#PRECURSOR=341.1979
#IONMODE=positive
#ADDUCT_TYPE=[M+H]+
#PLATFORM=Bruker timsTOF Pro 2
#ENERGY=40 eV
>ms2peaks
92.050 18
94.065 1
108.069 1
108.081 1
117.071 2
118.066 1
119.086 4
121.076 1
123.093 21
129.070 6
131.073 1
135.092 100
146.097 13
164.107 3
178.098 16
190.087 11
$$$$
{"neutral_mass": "340.1899", "precursor_ion": "C19H25N4O2+", "formula": "C19H24N4O2", "rdbe": "10", "groups": "alcohol; aniline nitrogen; urea; benzene ring; pyridine", "smiles": "CN(C)c1ncccc1CNC(=O)N1CCc2ccccc2C1CO", "name": "N-{[2-(dimethylamino)pyridin-3-yl]methyl}-1-(hydroxymethyl)-1,2,3,4-tetrahydroisoquinoline-2-carboxamide"}
